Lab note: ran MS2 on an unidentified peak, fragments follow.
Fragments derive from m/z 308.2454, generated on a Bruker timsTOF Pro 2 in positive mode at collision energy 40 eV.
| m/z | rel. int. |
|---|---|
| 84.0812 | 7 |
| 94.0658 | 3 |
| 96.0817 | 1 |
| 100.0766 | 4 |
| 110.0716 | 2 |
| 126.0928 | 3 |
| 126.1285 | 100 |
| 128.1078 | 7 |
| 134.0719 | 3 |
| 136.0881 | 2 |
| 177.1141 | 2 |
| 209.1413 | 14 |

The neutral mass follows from [M+H]+ as 308.2454 - 1.0073 = 307.2381 Da.
Within 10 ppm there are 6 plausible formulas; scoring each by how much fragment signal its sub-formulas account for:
C13H30FN5O2 -0.7 ppm, 96%
C14H34N3O2P -2.4 ppm, 92%
C16H29N5O +3.0 ppm, 100%
Record: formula C16H29N5O; mass accuracy +3.0 ppm; RDBE 5; chosen by fragment support.
Breaking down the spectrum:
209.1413 C10H17N4O+, loss of C6H13N
128.1078 C7H14NO+, loss of C9H16N4
126.1285 C8H16N+, loss of C8H14N4O
126.0928 C7H12NO+, loss of C9H18N4
100.0766 C5H10NO+, loss of C11H20N4
94.0658 C6H8N+, loss of C10H22N4O
84.0812 C5H10N+, loss of C11H20N4O; tetrahydropyridinium (piperidine type)
Each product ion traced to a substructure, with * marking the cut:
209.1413 *CCN1CC(OC)CC1c1nc(C)n[nH]1
128.1078 *CCN1CC(OC)CC1*
126.1285 *CCN1CCC(C)CC1
126.0928 *CCN1CC(OC)CC1*
Output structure COC1CC(c2nc(C)n[nH]2)N(CCN2CCC(C)CC2)C1, formula C16H29N5O.
